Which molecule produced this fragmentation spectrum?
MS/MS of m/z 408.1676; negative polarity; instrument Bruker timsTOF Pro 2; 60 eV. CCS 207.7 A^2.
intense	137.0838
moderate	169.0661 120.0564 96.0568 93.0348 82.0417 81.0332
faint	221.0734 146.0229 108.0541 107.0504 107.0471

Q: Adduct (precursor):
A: [M+HCOO]-
Q: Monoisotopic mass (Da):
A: 363.1695
Q: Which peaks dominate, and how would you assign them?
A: 169.0661 C12H9O-, 137.0838 C6H9N4-, 120.0564 C6H6N3-, 96.0568 C4H6N3-, 93.0348 C6H5O-, 82.0417 C3H4N3-, 81.0332 C5H5O-
Q: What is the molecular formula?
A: C20H21N5O2
Q: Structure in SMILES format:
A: c1cc(CNC(=O)NC2CCc3ncnn3C2)ccc1Oc1ccccc1
